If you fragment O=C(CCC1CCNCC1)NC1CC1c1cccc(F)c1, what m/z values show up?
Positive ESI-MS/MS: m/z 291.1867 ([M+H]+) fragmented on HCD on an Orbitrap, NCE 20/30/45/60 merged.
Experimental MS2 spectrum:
56.0493(14) <C3H6N+>
82.0649(7) <C5H8N+>
93.0696(7) <C7H9+>
95.0853(7) <C7H11+>
96.0805(8) <C6H10N+>
109.0446(7) <C7H6F+>
115.0539(8) <C9H7+>
122.0963(25) <C8H12N+>
135.0603(17) <C9H8F+>
140.1069(94) <C8H14NO+>
152.0869(15) <C9H11FN+>
291.1871(100) <C17H24FN2O+>
